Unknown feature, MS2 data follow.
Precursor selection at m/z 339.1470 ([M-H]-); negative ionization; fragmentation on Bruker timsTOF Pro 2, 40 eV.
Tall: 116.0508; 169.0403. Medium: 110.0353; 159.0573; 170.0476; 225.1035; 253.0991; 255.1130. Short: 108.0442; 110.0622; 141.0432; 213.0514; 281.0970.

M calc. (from [M-H]-): 339.1470 + 1.0073 = 340.1543 Da
Candidates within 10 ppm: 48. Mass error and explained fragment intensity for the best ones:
C18H20N4O3 +2.2 ppm, 99%
C12H21N8O2P +5.2 ppm, 99%
C11H17FN10O2 +6.7 ppm, 99%
Coverage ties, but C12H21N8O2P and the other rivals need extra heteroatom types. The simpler C18H20N4O3 is right (+2.2 ppm; RDBE 11).
Breaking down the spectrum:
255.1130 C15H15N2O2-, loss of C3H4N2O
253.0991 C15H13N2O2-, loss of C3H6N2O
225.1035 C14H13N2O-, loss of C4H6N2O2
170.0476 C10H6N2O-, loss of C8H13N2O2
169.0403 C10H5N2O-, loss of C8H14N2O2
159.0573 C9H7N2O-, loss of C9H12N2O2
116.0508 C8H6N-, loss of C10H13N3O3
The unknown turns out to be 4-cyano-2-methyl-N-[(3-methyl-1,2,4-oxadiazol-5-yl)(oxan-4-yl)methyl]benzamide; its formula is C18H20N4O3 and its SMILES is Cc1noc(C(NC(=O)c2ccc(C#N)cc2C)C2CCOCC2)n1.
